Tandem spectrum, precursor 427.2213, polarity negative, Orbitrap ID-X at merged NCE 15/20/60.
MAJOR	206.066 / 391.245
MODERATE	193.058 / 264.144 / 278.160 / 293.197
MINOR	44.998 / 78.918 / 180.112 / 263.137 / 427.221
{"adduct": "[M+Cl]-", "formula": "C19H32N6O3", "precursor_ion": "C19H32ClN6O3-", "fragments": "391.245 C19H31N6O3-; 278.160 C13H20N5O2-; 206.066 C8H8N5O2-", "class": "Imidazopyrimidines / Purines and purine derivatives", "smiles": "CC(C)CCNC(=O)Cn1c(NCCC(C)C)nc2c1c(=O)n(C)c(=O)n2C"}
